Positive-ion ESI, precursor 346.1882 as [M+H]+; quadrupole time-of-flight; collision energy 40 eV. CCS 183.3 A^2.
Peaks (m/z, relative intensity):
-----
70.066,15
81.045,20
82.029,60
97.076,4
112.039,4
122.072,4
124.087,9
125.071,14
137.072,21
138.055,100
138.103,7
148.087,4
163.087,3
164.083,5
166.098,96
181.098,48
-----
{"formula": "C17H23N5O3", "smiles": "CCc1onc(C)c1C(=O)N1CCOC(c2ccnc(N(C)C)n2)C1"}
